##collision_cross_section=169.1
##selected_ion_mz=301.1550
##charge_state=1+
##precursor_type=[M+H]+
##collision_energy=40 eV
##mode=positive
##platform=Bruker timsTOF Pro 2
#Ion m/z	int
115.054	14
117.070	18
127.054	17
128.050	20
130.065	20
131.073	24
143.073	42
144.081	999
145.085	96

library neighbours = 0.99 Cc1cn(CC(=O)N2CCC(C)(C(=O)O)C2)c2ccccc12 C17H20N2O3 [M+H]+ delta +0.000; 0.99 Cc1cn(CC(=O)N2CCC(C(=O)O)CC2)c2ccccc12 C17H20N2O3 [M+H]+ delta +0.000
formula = C17H20N2O3
smiles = Cc1cn(CC(=O)N2CCCC(C(=O)O)C2)c2ccccc12
